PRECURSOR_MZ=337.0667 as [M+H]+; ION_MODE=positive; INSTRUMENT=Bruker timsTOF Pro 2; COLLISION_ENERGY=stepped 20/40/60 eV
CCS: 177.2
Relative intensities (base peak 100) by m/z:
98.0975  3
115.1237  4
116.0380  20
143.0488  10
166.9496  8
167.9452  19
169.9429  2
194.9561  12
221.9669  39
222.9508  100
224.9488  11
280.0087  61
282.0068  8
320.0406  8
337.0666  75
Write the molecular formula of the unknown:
C14H17BrN4O
Output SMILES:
CC1CN(C(=O)c2n[nH]c3ccc(Br)cc23)CC(C)N1
